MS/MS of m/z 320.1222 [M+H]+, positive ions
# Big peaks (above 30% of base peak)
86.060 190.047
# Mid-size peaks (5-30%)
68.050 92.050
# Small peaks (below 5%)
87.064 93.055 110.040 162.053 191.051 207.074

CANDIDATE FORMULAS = C13H16F3N3O3 (+1.7 ppm), C12H22N3O3PS (+9.3 ppm), C11H15F6N3O (+9.4 ppm); 47 CHNOPSFCl formulas within 10 ppm
FORMULA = C13H16F3N3O3
SMILES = C1NC(C(=O)NCc2cccnc2OCC(F)(F)F)CC1O
NAME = 4-hydroxy-N-{[2-(2,2,2-trifluoroethoxy)pyridin-3-yl]methyl}pyrrolidine-2-carboxamide
INSTRUMENT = Bruker timsTOF Pro 2
COLLISION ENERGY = 40 eV
CCS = 167.9
